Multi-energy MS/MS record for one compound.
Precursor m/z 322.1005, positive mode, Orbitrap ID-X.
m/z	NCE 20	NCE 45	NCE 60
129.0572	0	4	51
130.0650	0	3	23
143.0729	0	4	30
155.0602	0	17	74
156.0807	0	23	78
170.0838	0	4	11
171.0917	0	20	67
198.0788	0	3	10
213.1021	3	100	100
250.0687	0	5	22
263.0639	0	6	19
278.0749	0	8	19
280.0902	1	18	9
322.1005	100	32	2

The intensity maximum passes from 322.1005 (C18H16N3OS+) at low energy to 213.1021 (C13H13N2O+) at high energy.
1. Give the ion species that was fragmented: [M+H]+
2. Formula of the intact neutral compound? C18H15N3OS
3. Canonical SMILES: CC(=O)N1N=C(c2cccs2)CC1c1ccc2ncccc2c1
